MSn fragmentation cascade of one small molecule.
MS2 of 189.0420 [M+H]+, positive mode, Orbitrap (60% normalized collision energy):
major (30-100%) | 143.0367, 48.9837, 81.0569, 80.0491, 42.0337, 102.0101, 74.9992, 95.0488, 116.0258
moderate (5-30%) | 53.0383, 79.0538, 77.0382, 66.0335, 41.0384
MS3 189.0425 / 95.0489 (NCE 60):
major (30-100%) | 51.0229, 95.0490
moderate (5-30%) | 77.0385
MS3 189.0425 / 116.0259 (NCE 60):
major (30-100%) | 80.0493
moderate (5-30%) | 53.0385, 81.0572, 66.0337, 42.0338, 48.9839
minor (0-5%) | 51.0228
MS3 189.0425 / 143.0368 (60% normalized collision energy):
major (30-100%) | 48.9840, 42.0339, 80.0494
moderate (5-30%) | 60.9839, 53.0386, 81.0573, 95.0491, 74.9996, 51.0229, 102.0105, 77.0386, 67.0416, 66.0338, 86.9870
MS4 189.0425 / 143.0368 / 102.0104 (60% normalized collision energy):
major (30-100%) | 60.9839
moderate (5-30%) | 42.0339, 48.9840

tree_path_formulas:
C7H10ClN2O2+, minus CH2O2 gives C6H8ClN2+, minus C2H3N gives C4H5ClN+
Formula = C7H9ClN2O2
Smiles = Cc1nn(CC(=O)O)c(C)c1Cl
